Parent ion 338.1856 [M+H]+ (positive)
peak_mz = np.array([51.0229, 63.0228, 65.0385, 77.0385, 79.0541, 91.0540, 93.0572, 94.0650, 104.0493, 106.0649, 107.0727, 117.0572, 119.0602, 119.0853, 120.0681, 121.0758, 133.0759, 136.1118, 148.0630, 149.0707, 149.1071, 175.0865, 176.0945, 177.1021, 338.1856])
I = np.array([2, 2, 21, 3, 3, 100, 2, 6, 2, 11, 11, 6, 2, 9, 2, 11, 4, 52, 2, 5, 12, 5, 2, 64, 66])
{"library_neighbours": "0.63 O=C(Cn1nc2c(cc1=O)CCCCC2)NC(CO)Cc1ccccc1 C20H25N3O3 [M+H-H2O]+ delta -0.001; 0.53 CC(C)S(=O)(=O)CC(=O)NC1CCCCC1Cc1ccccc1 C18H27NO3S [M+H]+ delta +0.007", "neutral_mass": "337.1790", "candidate_formulas": "C20H23N3O2 (-2.1 ppm), C12H25ClFN7O (-2.9 ppm), C14H28ClN3O4 (+4.4 ppm), C13H28N3O5P (+4.9 ppm); 16 CHNOPSFCl formulas within 5 ppm", "formula": "C20H23N3O2", "fragments": "177.1021 C10H13N2O+, 149.1071 C9H13N2+, 136.1118 C9H14N+, 107.0727 C7H9N+, 91.0540 C7H7+", "smiles": "CCN1C(=O)Cc2cc(NC(=O)NCCCc3ccccc3)ccc21", "instrument": "Orbitrap ID-X, MSn scans merged into one pseudo-MS2", "collision_energy": "NCE 20/30/40/60 merged"}
